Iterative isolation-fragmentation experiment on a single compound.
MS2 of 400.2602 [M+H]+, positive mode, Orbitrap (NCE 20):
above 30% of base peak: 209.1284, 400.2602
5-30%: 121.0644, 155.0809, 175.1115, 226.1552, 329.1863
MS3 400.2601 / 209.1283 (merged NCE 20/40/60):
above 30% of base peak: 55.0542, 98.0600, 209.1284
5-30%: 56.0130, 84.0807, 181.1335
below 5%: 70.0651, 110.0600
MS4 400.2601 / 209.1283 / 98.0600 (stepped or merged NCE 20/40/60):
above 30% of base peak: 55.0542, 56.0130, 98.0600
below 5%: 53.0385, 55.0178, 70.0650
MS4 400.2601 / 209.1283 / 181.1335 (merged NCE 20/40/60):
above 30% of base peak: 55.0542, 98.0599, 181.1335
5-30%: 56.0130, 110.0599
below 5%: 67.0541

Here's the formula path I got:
C23H34N3O3+, minus C12H17NO gives C11H17N2O2+, minus C6H9NO gives C5H8NO+
C23H34N3O3+, minus C12H17NO gives C11H17N2O2+, minus CO gives C10H17N2O+
Provide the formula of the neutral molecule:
C23H33N3O3
Structure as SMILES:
COc1cccc(CC(NC(=O)C2CCCN(C(=O)N3CCCC3)C2)C2CC2)c1
